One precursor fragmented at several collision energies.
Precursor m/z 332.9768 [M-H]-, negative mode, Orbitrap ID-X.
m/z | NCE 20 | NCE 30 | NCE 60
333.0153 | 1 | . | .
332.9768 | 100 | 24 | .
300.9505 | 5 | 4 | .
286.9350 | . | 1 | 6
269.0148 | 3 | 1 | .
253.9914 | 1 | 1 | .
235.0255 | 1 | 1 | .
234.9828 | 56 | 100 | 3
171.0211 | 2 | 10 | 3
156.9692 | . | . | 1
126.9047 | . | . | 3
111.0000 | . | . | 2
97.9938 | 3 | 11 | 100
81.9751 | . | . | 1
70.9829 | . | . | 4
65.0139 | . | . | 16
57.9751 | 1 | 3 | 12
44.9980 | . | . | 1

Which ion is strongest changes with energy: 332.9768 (C11H10ClN2O4S2-) at the low end, 97.9938 (C3H2N2S-) at the high end.
- Fragment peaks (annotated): 171.0211 C8H8ClO2-; 97.9938 C3H2N2S-
- From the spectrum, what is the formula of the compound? C11H11ClN2O4S2
- Structure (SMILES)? COc1cc(S(=O)(=O)Nc2nccs2)c(OC)cc1Cl
